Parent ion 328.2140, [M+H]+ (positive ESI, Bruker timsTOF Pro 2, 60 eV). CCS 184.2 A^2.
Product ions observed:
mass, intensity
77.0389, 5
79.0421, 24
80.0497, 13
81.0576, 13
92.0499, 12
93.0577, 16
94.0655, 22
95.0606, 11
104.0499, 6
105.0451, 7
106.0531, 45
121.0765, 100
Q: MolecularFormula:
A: C18H25N5O
Q: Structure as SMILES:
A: c1c(C2CCN(C(=O)c3cc(N(C)C)ccn3)CC2)cnn1CC
